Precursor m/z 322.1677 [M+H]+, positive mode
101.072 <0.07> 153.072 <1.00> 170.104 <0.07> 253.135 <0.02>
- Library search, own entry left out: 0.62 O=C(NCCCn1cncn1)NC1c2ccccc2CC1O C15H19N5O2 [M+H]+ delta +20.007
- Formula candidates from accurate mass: C7H22ClF2N9O (+0.1 ppm), C15H20FN5O2 (+1.0 ppm), C15H28FNOS2 (+2.5 ppm), C14H25ClFN3O2 (-4.7 ppm), C10H23N7O3S (+6.6 ppm); 25 CHNOPSFCl formulas within 10 ppm
- What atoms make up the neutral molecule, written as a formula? C15H20FN5O2
- Annotated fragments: 153.072 C9H10FO+, 101.072 C4H9N2O+
- Give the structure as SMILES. Fc1cc(C(C)NC(=O)NCCCn2cncn2)ccc1OC
- Compound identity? 1-[1-(3-fluoro-4-methoxyphenyl)ethyl]-3-[3-(1H-1,2,4-triazol-1-yl)propyl]urea
- Instrument: Bruker timsTOF Pro 2
- CE: 20 eV
- CCS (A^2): 167.4
